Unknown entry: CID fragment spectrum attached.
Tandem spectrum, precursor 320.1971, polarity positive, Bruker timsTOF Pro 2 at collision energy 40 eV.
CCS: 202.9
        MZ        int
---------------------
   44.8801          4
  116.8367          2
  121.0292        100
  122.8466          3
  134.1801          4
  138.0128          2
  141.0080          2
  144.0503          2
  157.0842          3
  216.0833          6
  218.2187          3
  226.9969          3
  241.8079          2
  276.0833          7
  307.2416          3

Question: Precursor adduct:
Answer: [M+H]+
Question: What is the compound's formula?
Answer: C17H25N3O3
Question: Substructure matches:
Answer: amide; phenol; urea; benzene ring; piperazine
Question: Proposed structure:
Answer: CC(C)C(C)NC(=O)N1CCN(C(=O)c2cccc(O)c2)CC1
Question: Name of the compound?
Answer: 4-(3-hydroxybenzoyl)-N-(3-methylbutan-2-yl)piperazine-1-carboxamide
